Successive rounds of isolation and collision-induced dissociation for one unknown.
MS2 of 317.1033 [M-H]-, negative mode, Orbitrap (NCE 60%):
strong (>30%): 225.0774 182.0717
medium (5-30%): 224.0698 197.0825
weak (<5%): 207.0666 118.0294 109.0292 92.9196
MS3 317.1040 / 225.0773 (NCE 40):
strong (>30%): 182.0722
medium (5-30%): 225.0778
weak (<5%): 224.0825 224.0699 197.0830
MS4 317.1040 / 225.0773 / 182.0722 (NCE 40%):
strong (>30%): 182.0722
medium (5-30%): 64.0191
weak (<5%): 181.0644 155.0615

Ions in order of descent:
C18H13N4O2-, minus C6H4O gives C12H9N4O-, minus CHNO gives C11H8N3-
1. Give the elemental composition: C18H14N4O2
2. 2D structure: Nc1cccc(-c2cc3c(Oc4cccc(O)c4)ncnc3[nH]2)c1
